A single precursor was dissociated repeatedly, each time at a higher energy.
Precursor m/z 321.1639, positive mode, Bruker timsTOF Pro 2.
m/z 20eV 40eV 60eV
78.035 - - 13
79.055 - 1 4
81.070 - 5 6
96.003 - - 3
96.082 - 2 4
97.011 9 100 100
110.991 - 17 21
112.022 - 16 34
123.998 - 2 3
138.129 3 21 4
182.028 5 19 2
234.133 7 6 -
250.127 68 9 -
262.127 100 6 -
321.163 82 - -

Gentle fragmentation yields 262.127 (C15H20NOS+) as the main ion, while stronger fragmentation makes 97.011 (C5H5S+) the main ion.
How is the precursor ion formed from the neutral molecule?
[M+H]+
Top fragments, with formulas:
262.127 C15H20NOS+, 250.127 C14H20NOS+, 182.028 C8H8NO2S+, 138.129 C9H16N+, 112.022 C5H6NS+, 110.991 C5H3OS+, 97.011 C5H5S+, 78.035 C5H4N+
What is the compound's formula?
C17H24N2O2S
Top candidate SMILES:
CC(=O)NCc1ccc(C(=O)N2CCC(C)C3(CCC3)C2)s1
